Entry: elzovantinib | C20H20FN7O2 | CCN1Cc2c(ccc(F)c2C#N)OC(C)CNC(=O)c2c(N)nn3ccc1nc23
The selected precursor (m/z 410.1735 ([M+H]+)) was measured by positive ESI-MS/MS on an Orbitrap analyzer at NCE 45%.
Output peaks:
major [30-100%]: 204.088
moderate [5-30%]: 222.099, 353.116 [C17H14FN6O2+], 206.104, 371.126, 410.173 [C20H21FN7O2+], 177.101, 261.146
